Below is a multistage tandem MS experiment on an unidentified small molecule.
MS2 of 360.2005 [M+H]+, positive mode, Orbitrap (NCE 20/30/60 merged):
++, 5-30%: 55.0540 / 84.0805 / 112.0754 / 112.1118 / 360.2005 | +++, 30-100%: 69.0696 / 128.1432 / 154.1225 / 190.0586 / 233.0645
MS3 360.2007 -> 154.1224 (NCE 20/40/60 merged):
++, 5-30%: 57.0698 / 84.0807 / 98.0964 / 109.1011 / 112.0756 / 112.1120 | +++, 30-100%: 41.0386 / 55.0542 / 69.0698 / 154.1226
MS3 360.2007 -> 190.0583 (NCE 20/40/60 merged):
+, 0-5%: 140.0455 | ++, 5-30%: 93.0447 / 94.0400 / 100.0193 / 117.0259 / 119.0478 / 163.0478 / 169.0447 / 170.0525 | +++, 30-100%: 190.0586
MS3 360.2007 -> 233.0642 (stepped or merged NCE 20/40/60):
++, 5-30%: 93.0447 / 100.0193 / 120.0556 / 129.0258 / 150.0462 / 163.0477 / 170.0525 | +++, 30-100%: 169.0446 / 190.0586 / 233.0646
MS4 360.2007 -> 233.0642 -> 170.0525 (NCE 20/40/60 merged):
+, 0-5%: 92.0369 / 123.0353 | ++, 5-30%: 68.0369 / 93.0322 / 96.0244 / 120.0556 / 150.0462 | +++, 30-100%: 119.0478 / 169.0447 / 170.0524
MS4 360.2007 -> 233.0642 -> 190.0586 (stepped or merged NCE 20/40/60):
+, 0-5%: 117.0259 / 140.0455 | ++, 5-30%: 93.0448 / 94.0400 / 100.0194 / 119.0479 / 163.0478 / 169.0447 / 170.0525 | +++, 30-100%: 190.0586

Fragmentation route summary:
C16H25F3N5O+ -(C7H9F3N4)-> C9H16NO+
C16H25F3N5O+ -(C9H18N2O)-> C7H7F3N3+
C16H25F3N5O+ -(C8H17N)-> C8H8F3N4O+ -(CH2FNO)-> C7H6F2N3+
C16H25F3N5O+ -(C8H17N)-> C8H8F3N4O+ -(CHNO)-> C7H7F3N3+
{"formula": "C16H24F3N5O", "smiles": "FC(F)(F)c1ccnc(NCCNC(=O)N2CCCC(C)(C)CC2)n1"}
